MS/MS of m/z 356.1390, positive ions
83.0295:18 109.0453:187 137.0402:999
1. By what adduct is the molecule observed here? [M+H]+
2. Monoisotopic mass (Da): 355.1308
3. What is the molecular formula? C17H17F4N3O
4. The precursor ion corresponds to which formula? C17H18F4N3O+
5. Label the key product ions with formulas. 137.0402 C8H6FO+, 109.0453 C7H6F+
6. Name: 1-(4-fluoro-2-methylbenzoyl)-3-[5-(trifluoromethyl)-1H-imidazol-2-yl]piperidine
7. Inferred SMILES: Fc1ccc(C(=O)N2CCCC(c3ncc(C(F)(F)F)[nH]3)C2)c(C)c1
8. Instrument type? Bruker timsTOF Pro 2
9. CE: 40 eV
10. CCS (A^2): 175.9
